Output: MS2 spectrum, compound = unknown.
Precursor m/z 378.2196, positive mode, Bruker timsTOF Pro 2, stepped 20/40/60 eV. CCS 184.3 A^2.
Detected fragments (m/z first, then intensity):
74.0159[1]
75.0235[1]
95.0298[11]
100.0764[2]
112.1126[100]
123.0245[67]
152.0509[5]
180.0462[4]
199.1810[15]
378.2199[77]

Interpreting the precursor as [M+H]+ gives M = 378.2196 - 1.0073, i.e. 377.2123 Da.
Candidate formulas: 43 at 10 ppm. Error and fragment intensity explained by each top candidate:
C13H28FN9OS +0.4 ppm, 100%
C20H28FN3O3 +2.3 ppm, 100%
C18H25F2N7 -4.3 ppm, 98%
Tied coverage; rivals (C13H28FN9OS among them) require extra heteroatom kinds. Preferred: C20H28FN3O3, +2.3 ppm, RDBE 8.
Given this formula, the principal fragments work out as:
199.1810 C11H23N2O+, loss of C9H6FNO2
180.0462 C9H7FNO2+, loss of C11H22N2O
152.0509 C8H7FNO+, loss of C12H22N2O2
123.0245 C7H4FO+, loss of C13H25N3O2
112.1126 C7H14N+, loss of C13H15FN2O3
95.0298 C6H4F+, loss of C14H25N3O3
The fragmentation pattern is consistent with O=C(NCC(=O)N1CCC(CCN2CCOCC2)CC1)c1ccc(F)cc1, formula C20H28FN3O3.
